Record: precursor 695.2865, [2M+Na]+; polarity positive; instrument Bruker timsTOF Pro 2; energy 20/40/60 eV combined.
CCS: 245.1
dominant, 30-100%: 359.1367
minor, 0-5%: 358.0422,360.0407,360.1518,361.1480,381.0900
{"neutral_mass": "336.1474", "formula": "C20H20N2O3", "fragments": "359.1367 C20H20N2NaO3+", "rdbe": "12"}
